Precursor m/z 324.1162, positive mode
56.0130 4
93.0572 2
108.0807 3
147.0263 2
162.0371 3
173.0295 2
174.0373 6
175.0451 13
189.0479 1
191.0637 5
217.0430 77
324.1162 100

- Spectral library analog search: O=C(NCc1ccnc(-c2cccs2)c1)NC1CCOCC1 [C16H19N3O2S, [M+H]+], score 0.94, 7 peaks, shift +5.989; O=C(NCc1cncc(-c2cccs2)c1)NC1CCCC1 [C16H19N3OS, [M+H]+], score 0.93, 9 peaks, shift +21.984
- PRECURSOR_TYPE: [M+H]+
- Which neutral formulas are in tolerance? C16H19FNO3P (+0.8 ppm), C18H17N3OS (-1.0 ppm), C15H15F2N3O3 (+2.4 ppm), C20H18ClNO (+3.8 ppm); 25 CHNOPSFCl formulas within 5 ppm
- Which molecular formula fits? C18H17N3OS
- Product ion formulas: 217.0430 C11H9N2OS+; 175.0451 C10H9NS+; 174.0373 C10H8NS+
- Any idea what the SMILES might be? Cc1cccc(NC(=O)NCc2cncc(-c3ccsc3)c2)c1
- Which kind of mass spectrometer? Orbitrap ID-X
- Which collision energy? NCE 15/20/60 merged
